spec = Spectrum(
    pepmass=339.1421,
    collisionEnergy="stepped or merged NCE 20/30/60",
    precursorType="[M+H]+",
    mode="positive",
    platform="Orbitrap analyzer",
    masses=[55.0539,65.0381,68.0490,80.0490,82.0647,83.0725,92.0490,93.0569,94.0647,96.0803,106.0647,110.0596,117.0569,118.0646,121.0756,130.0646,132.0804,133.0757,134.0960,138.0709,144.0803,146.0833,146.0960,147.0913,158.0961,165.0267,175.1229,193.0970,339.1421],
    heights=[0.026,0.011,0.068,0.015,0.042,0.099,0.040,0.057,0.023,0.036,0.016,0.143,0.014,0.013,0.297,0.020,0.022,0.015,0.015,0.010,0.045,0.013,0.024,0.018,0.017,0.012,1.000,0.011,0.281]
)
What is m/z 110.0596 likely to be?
C6H8NO+
Elemental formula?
C16H17F3N4O
functional_groups:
tertiary amine, pyridine, piperidine, pyrimidine, trifluoromethyl
Give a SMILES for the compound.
FC(F)(F)c1ccnc(OC2CCN(Cc3ccccn3)CC2)n1
